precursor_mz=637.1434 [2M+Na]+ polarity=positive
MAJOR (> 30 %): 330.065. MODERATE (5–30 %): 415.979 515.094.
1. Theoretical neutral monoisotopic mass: 307.0775
2. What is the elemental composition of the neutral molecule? C16H15ClFNO2
3. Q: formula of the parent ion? C32H30Cl2F2N2NaO4+
4. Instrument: Bruker timsTOF Pro 2
5. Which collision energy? 60 eV
6. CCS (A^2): 230.4
